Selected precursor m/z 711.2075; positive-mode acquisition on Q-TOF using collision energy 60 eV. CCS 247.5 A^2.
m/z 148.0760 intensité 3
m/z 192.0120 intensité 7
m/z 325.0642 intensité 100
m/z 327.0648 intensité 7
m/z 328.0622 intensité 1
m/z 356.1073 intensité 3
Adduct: [2M+H]+
Formula: C18H17N3O3S
Precursor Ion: C36H35N6O6S2+
Fragments: 325.0642 C17H13N2O3S+; 192.0120 C9H6NO2S+; 148.0760 C9H10NO+
Name: 5-(2-methyl-1,3-thiazol-4-yl)-N-{[3-(methylcarbamoyl)phenyl]methyl}furan-3-carboxamide
Smiles: C(=O)(NC)c1cccc(CNC(=O)c2coc(-c3csc(C)n3)c2)c1
